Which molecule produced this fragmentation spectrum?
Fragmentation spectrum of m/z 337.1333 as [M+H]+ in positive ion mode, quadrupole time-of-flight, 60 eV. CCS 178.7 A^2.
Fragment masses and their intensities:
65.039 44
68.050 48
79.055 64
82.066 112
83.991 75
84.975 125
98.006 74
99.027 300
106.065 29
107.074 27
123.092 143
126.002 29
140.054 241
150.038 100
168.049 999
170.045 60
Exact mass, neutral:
336.1256
Q: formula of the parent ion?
C15H21N4O3S+
Key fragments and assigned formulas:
168.049 C8H10NOS+, 150.038 C8H8NS+, 140.054 C7H10NS+
Note: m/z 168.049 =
C8H10NOS+
Mass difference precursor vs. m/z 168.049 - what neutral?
C7H11N3O2
Formula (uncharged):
C15H20N4O3S
Report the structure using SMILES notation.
Cc1noc(C2CC(O)CN2C(=O)c2csc(CC(C)C)n2)n1
